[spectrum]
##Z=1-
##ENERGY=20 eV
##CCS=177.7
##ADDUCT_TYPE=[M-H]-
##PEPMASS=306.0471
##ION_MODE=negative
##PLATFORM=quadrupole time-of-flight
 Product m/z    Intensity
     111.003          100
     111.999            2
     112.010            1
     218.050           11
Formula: C14H14ClN3OS
Smiles: Cc1ccc(NC(=O)CCSc2ncccn2)cc1Cl
